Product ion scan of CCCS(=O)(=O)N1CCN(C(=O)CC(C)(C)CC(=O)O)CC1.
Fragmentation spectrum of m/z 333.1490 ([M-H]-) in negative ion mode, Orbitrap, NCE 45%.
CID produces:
strong (>30%): 97.0654 [C6H9O-] 191.0854 [C7H15N2O2S-]
medium (5-30%): 59.0133 [C2H3O2-] 122.0276 [C3H8NO2S-] 140.1076 [C8H14NO-] 148.0433 [C5H10NO2S-] 149.0384 [C4H9N2O2S-] 227.1395 [C11H19N2O3-]
